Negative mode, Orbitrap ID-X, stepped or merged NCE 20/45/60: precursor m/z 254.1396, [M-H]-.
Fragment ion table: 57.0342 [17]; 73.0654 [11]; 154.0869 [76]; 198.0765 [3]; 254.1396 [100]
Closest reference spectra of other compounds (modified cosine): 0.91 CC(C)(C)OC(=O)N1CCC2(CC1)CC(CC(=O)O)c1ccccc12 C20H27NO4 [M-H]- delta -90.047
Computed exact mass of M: 255.1471
Identify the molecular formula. C13H21NO4
Neutral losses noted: C4H8 (butene) to 198.0765, C5H8O2 (a Boc group, as isobutene + CO2) to 154.0869
Q: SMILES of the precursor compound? CC(C)(C)OC(=O)N1CC2CCC(C1)C2C(=O)O
